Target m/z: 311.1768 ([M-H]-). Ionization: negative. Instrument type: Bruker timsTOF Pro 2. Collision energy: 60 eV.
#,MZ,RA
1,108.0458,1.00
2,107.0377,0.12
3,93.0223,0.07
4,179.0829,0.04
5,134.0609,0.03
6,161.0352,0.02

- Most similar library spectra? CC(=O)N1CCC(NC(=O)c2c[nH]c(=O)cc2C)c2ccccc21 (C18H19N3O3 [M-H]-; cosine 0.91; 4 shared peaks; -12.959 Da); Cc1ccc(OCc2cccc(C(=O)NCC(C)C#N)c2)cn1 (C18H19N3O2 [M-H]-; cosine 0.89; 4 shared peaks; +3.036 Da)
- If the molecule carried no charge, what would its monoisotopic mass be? 312.1838
- Which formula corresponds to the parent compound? C19H24N2O2
- Annotated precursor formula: C19H23N2O2-
- Can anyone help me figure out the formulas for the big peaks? 108.0458 C6H6NO-; 107.0377 C6H5NO-; 93.0223 C5H3NO-
- Structural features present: amide, benzene ring, pyridine
- Give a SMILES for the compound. N(CC)(C(=O)c1c[nH]c(C)cc1=O)C(CC)Cc1ccccc1
